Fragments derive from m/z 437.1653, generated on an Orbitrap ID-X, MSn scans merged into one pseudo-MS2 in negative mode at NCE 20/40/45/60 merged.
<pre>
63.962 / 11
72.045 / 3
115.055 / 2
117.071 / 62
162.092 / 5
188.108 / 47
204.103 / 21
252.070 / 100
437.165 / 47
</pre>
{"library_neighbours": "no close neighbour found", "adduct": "[M-H]-", "candidate_formulas": "C23H26N4O3S (0.0 ppm), C21H20F2N8O (-0.5 ppm), C31H22N2O (-1.5 ppm), C16H26N10OS2 (-1.5 ppm); 98 CHNOPSFCl formulas within 5 ppm", "formula": "C23H26N4O3S", "fragments": "252.070 C12H14NO3S-; 188.108 C12H14NO-; 162.092 C10H12NO-; 117.071 C9H9-; 72.045 C3H6NO-; 63.962 O2S-", "smiles": "CC(=O)N1CCc2ccc(S(=O)(=O)Nc3cc(-c4cc(C)cc(C)c4)[nH]n3)cc2CC1"}
